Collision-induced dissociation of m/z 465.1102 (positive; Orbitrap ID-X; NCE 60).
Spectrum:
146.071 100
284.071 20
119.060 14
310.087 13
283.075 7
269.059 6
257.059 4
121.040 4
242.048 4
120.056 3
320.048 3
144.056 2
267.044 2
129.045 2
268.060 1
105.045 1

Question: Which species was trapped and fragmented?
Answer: [M+H]+
Question: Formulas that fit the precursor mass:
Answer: C22H18Cl2N8 (-0.5 ppm), C14H24ClF2N4O7P (-2.1 ppm), C23H13ClN10 (+3.5 ppm); 201 CHNOPSFCl formulas within 5 ppm
Question: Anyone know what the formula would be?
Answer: C22H18Cl2N8
Question: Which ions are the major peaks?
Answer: 283.075 C15H12ClN4+, 269.059 C14H10ClN4+, 146.071 C8H8N3+, 120.056 C6H6N3+, 119.060 C7H7N2+
Question: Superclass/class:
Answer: Organoheterocyclic compounds > Diazines > Pyrimidines and pyrimidine derivatives
Question: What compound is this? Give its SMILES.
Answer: Cc1cnc(-c2cnc(NCCNc3ccc(C#N)cn3)nc2-c2ccc(Cl)cc2Cl)[nH]1
